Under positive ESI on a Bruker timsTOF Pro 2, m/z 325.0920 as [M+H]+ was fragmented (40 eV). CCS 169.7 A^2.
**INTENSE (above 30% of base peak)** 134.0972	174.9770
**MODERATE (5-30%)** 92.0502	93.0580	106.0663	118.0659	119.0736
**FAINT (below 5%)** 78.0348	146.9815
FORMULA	C16H15ClF2N2O
SMILES	c1(Cl)cc(F)c(F)cc1C(=O)NC(c1ccccn1)C(C)C
